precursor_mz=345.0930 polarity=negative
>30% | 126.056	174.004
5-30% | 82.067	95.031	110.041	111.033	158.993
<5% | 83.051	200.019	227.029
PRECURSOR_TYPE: [M-H]-. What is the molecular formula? C14H19FN2O5S. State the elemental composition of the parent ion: C14H18FN2O5S-. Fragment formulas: 174.004 C6H5FNO2S-; 126.056 C6H8NO2-; 82.067 C5H8N-. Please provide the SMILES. COC(=O)C(C)(C)NC(=O)CCNS(=O)(=O)c1ccc(F)cc1. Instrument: Bruker timsTOF Pro 2. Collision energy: 40 eV. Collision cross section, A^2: 176.8.
